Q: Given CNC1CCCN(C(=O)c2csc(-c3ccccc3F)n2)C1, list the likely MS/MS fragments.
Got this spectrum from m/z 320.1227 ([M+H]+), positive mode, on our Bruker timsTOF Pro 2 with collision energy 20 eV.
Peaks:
#Product m/z	Intensity
320.1232	1.00
289.0811	0.79
84.0819	0.53
206.0081	0.17
237.0500	0.09
302.1131	0.08
235.0345	0.07
CCS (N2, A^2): 169.7
